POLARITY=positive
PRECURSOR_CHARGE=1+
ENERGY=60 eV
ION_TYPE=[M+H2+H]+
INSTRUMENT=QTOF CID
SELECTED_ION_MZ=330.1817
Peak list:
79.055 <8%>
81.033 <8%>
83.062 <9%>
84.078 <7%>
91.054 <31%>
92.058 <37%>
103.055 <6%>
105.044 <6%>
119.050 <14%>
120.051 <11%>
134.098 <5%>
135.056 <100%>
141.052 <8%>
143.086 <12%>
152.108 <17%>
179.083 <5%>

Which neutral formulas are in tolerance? C18H21N3O3 (+1.5 ppm), C11H26N3O6P (+8.7 ppm), C14H17N9O (+9.7 ppm); 36 CHNOPSFCl formulas within 10 ppm. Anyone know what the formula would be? C18H21N3O3. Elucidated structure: Cc1ccccc1C(=O)N1CCOC(C)C1c1nc(C2CC2)no1.
